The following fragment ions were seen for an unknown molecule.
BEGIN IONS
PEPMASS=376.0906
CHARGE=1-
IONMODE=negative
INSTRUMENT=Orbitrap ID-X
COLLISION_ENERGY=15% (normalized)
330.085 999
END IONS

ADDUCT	[M+HCOO]-
FORMULA	C15H17N5S2
SMILES	Cc1nnsc1CNc1ncnc2sc3c(c12)CCC(C)C3
